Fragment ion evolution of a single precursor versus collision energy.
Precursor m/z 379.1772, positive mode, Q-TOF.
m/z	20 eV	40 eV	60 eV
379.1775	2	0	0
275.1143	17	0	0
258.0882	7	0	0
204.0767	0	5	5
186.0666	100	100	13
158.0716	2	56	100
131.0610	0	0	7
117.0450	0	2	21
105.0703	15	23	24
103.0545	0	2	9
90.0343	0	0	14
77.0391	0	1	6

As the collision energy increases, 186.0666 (C10H8N3O+) gives way to 158.0716 (C9H8N3+) as the dominant ion.
- Adduct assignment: [M+H]+
- Fragment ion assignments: 275.1143 C13H15N4O3+, 186.0666 C10H8N3O+, 158.0716 C9H8N3+, 105.0703 C8H9+
- What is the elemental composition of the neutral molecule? C21H22N4O3
- Suggested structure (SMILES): Cc1nc(-c2cccc(C(=O)OC(C)C(=O)NC(C)c3ccccc3)c2)n[nH]1
